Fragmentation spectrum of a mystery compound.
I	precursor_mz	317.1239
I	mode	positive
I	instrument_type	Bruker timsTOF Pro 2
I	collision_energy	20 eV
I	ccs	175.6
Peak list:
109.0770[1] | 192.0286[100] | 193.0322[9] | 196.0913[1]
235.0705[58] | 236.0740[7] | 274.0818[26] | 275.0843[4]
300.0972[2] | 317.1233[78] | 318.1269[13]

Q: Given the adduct [M+H]+, what is the neutral mass? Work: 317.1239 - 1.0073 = 316.1166 Da.
Of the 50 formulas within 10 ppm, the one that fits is C16H17FN4S (+2.6 ppm, RDBE 10).
Taking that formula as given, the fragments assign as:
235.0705 C12H12FN2S+, loss of C4H6N2
192.0286 C10H7FNS+, loss of C6H11N3
Parts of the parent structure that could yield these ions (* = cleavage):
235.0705 *CCNCc1csc(-c2ccc(F)cc2)n1
192.0286 *Cc1csc(-c2ccc(F)cc2)n1
Result: {[2-(4-fluorophenyl)-1,3-thiazol-4-yl]methyl}[2-(4-methyl-1H-pyrazol-1-yl)ethyl]amine | C16H17FN4S | Cc1cnn(CCNCc2csc(-c3ccc(F)cc3)n2)c1
